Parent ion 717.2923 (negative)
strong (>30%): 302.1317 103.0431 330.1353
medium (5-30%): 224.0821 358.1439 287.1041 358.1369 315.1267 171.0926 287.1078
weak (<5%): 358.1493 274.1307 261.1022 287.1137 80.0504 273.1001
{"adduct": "[2M-H]-", "formula": "C19H17N7O", "rdbe": "15", "groups": "amide, benzene ring, pyrazole", "smiles": "Cc1nn(-c2ccccc2)c(C)c1C(=O)Nc1cccc(-c2nnn[nH]2)c1", "instrument": "Bruker timsTOF Pro 2", "collision_energy": "60 eV", "ccs": "277.8"}
